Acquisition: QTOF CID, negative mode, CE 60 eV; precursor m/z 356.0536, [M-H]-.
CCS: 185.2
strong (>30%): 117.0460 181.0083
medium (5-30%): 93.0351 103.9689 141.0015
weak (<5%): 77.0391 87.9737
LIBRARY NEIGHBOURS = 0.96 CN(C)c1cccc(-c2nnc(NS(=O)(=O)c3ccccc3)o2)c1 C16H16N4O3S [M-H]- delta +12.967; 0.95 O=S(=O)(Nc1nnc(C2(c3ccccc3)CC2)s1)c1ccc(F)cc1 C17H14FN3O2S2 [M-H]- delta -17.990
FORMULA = C17H15N3O2S2
RDBE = 12
SMILES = O=S(=O)(Nc1nnc(C2(c3ccccc3)CC2)s1)c1ccccc1
